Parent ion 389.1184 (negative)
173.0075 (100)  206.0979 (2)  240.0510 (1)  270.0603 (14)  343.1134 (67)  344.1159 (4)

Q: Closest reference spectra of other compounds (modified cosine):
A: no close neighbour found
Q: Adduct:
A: [M+HCOO]-
Q: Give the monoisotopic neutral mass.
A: 344.1206
Q: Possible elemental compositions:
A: C15H21FN2O4S (-1.2 ppm), C14H19F2N4O2P (-3.4 ppm), C18H20F4S (-5.8 ppm); 82 CHNOPSFCl formulas within 10 ppm
Q: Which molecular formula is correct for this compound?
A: C15H21FN2O4S
Q: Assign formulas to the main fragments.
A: 343.1134 C15H20FN2O4S-; 270.0603 C12H13FNO3S-; 173.0075 C7H6FO2S-
Q: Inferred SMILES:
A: CNC(=O)CC1(O)CCCN(S(=O)(=O)c2cccc(F)c2C)C1
Q: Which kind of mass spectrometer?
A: Bruker timsTOF Pro 2
Q: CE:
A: 20 eV
Q: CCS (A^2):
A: 180.6
